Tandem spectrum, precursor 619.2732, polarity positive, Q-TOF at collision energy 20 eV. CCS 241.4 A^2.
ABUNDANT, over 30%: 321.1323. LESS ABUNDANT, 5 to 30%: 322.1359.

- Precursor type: [2M+Na]+
- Monoisotopic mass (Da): 298.1430
- Empirical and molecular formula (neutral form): C16H18N4O2
- What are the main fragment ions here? 321.1323 C16H18N4NaO2+
